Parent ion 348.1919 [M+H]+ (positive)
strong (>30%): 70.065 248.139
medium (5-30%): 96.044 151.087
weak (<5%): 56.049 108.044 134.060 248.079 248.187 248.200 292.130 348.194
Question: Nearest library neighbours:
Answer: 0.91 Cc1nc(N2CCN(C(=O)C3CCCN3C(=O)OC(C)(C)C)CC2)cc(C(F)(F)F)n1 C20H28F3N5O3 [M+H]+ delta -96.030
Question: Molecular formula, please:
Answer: C18H25N3O4
Question: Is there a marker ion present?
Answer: 70.065 = pyrrolinium (proline/pyrrolidine immonium)
Question: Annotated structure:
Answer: CC(C)(C)OC(=O)N1CCCC1C(=O)N1CC(Oc2cccnc2)C1
Question: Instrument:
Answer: Orbitrap ID-X
Question: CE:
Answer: stepped or merged NCE 15/20/60
